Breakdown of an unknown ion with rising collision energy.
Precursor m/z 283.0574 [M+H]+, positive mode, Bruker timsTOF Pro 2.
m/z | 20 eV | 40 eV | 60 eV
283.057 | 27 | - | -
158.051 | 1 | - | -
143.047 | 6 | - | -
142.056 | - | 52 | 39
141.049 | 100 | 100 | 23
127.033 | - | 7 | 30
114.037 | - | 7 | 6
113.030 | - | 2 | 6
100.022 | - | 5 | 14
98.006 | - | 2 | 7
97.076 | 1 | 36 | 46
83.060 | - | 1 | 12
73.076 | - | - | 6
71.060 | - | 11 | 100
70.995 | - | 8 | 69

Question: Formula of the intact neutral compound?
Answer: C12H14N2O2S2
Question: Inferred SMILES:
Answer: CN(C)c1nc(CS(=O)(=O)c2ccccc2)cs1
